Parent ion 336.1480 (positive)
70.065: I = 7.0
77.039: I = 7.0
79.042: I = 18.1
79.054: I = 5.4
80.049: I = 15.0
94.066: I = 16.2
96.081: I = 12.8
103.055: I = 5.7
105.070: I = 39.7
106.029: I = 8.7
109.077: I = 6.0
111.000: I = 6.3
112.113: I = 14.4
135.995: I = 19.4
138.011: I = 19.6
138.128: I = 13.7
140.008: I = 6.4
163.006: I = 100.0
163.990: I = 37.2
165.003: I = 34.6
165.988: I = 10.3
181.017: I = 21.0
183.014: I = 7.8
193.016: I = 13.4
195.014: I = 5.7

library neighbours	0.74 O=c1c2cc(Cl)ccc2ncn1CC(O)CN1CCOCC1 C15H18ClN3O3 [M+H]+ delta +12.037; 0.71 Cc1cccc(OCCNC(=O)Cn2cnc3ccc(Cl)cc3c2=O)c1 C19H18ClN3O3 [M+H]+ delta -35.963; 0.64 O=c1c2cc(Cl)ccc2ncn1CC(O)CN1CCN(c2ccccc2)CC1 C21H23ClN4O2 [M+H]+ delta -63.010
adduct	[M+H]+
formula	C17H22ClN3O2
fragments	163.990 C8H3ClNO+, 163.006 C8H4ClN2+, 105.070 C8H9+
smiles	Clc1ccc2ncn(CC(O)CN3CCC(C)CC3)c(=O)c2c1
instrument	Bruker timsTOF Pro 2
collision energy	60 eV
ccs	178.7
